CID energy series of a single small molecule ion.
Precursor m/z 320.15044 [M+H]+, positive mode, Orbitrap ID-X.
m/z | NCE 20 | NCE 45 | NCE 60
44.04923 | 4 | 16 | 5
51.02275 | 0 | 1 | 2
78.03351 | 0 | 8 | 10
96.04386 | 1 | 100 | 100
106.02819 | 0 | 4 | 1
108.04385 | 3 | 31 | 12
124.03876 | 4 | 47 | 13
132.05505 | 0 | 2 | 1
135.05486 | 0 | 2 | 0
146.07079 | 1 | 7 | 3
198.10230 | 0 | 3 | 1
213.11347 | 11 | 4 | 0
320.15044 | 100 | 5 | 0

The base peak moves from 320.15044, C18H18N5O+, at the lowest energy to 96.04386, C5H6NO+, at the highest.
Formula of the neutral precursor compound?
C18H17N5O
Structure, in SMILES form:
N#Cc1ccc(N2CC3CN(C(=O)c4ccccn4)CC3C2)nc1
